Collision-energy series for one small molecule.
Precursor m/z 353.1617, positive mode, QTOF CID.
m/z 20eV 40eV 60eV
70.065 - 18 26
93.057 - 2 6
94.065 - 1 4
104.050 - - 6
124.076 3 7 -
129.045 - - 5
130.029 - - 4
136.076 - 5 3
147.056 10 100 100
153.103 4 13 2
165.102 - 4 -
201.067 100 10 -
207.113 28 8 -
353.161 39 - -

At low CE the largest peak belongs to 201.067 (C11H9N2O2+); by high CE, 147.056 (C8H7N2O+) is largest.
{"adduct": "[M+H]+", "formula": "C19H20N4O3", "smiles": "Cc1cc(C2CCCN2C(=O)CCn2cnc3ccccc3c2=O)no1"}
